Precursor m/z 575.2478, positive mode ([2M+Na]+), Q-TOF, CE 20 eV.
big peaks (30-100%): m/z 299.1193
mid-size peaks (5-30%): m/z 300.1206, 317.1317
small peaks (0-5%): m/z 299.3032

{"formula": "C15H20N2OS"}
